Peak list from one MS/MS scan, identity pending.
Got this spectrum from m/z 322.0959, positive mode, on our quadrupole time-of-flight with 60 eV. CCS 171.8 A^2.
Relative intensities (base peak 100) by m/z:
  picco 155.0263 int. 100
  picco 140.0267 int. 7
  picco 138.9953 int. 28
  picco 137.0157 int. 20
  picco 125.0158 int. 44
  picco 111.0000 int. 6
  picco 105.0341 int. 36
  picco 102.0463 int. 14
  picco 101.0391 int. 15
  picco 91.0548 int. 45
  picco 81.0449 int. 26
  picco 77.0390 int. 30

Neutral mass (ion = [M+H]+): 322.0959 - 1.0073 = 321.0886 Da.
Mass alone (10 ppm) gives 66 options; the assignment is C15H16ClN3O3, error +1.9 ppm, RDBE 9.
MS2 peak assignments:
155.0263 C8H8ClO+, loss of C7H9N3O2
140.0267 C7H7ClN+, loss of C8H10N2O3
137.0157 C8H6Cl+, loss of C7H11N3O3
125.0158 C7H6Cl+, loss of C8H11N3O3; chlorobenzyl
102.0463 C8H6+, loss of C7H11ClN3O3
101.0391 C8H5+, loss of C7H12ClN3O3
91.0548 C7H7+, loss of C8H10ClN3O3; benzyl/tropylium
81.0449 C4H5N2+, loss of C11H12ClNO3
77.0390 C6H5+, loss of C9H12ClN3O3; phenyl
Suggested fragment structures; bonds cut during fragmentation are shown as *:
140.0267 *NC(*)c1ccccc1Cl
137.0157 *CC(*)c1ccccc1Cl
125.0158 *C(*)c1ccccc1Cl
81.0449 *Cn1cccn1
Answer: methyl 3-(2-chlorophenyl)-3-[2-(1H-pyrazol-1-yl)acetamido]propanoate; C15H16ClN3O3; COC(=O)CC(NC(=O)Cn1cccn1)c1ccccc1Cl
